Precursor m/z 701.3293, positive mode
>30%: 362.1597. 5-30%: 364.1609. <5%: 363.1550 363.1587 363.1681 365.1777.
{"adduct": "[2M+Na]+", "neutral_mass": "339.1695", "formula": "C18H21N5O2", "instrument": "Bruker timsTOF Pro 2", "collision_energy": "40 eV"}
